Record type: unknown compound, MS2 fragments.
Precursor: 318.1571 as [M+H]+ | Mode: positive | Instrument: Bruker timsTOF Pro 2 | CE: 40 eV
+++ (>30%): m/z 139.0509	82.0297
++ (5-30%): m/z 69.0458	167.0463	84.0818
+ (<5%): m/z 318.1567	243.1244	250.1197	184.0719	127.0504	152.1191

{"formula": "C15H19N5O3", "groups": "amide; imidazole; pyrimidine", "smiles": "c1cn(C2CCCC2NC(=O)Cn2ccc(=O)n(C)c2=O)cn1"}
